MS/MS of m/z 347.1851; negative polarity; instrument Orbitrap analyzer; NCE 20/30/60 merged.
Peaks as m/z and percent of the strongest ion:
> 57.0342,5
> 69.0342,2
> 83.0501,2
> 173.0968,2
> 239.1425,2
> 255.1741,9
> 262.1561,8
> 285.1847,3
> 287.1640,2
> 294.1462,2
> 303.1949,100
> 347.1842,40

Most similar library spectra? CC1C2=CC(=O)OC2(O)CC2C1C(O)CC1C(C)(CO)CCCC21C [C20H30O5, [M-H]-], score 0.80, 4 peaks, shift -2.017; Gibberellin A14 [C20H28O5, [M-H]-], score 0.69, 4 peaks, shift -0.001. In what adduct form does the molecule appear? [M-H]-. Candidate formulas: C13H25FN6O4 (+0.7 ppm), C14H29N4O4P (-0.8 ppm), C18H30F2O2S (-3.1 ppm), C20H28O5 (-3.7 ppm), C16H24N6O3 (+4.0 ppm); 16 CHNOPSFCl formulas within 5 ppm. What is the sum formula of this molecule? C20H28O5. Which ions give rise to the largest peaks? 303.1949 C19H27O3-; 262.1561 C16H22O3-; 255.1741 C18H23O-. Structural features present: lactone; ketone; alcohol. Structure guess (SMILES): C=C1CCC2C(C)(CO)C(O)CCC2(C)C1CC(=O)C1=CCOC1=O.
